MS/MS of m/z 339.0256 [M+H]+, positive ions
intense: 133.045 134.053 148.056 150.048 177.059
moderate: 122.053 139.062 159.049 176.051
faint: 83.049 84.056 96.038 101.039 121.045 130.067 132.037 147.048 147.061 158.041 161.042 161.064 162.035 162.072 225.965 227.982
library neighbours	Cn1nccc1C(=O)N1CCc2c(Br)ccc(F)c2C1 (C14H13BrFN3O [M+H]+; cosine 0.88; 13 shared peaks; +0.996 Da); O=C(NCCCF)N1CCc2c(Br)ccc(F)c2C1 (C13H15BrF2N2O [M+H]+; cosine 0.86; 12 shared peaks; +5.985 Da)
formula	C13H12BrFN4O
fragments	176.051 C10H7FNO+, 159.049 C10H6FN+, 148.056 C9H7FN+, 139.062 C5H7N4O+, 134.053 C9H7F+, 133.045 C9H6F+, 132.037 C9H5F+, 122.053 C8H7F+
smiles	Cn1nncc1C(=O)N1CCc2c(Br)ccc(F)c2C1
instrument	Bruker timsTOF Pro 2
collision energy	60 eV
ccs	169.9
